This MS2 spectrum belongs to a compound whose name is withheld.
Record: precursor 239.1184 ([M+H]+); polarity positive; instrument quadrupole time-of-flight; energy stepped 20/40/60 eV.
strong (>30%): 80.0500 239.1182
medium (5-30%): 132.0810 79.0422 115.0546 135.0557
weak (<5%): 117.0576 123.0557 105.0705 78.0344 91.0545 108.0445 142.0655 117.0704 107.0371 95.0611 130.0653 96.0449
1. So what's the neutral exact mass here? 238.1106
2. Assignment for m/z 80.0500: C5H6N+
3. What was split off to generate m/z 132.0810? C6H5NO
4. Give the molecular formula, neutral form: C15H14N2O
5. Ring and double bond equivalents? 10
6. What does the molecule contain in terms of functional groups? amide; benzene ring; pyridine
7. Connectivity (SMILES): O=C(c1ccncc1)N1CCc2ccccc2C1
